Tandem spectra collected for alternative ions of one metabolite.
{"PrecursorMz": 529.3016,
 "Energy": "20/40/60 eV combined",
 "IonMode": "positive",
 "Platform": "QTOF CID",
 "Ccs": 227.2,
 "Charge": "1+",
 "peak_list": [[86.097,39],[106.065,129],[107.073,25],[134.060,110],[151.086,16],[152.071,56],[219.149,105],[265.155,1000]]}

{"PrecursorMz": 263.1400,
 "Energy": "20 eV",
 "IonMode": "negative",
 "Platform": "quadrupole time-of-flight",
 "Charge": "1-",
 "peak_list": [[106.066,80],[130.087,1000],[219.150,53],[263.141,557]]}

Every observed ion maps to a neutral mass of 264.1472 from 529.3016 as [2M+H]+; 264.1473 from 263.1400 as [M-H]-.
formula	C14H20N2O3
fragments	from the [2M+H]+ precursor, 265.155 C14H21N2O3+; 219.149 C13H19N2O+; 152.071 C8H10NO2+; 134.060 C8H8NO+; 106.065 C7H8N+
smiles	CCC(C)C(NC(=O)C(C)c1cccnc1)C(=O)O
